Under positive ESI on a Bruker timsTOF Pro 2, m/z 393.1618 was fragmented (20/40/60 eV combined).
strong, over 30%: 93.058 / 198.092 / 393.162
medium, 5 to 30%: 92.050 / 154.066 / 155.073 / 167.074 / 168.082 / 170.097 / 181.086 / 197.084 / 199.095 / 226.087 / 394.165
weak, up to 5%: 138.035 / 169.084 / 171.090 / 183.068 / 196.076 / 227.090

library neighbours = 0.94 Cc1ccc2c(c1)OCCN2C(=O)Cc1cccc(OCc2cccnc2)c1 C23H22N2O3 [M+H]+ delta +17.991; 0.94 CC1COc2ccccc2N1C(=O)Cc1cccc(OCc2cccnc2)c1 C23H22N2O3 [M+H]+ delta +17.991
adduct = [M+H]+
candidate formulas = C23H21FN2O3 (+2.3 ppm), C11H25FN4O10 (-2.4 ppm), C18H30ClFN2S2 (+5.7 ppm); 129 CHNOPSFCl formulas within 10 ppm
formula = C23H21FN2O3
precursor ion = C23H22FN2O3+
fragments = 226.087 C14H12NO2+, 198.092 C13H12NO+, 197.084 C13H11NO+, 170.097 C12H12N+, 168.082 C9H11FNO+, 154.066 C11H8N+, 93.058 C6H7N+, 92.050 C6H6N+
smiles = CC1CN(C(=O)Cc2cccc(OCc3cccnc3)c2)c2ccc(F)cc2O1
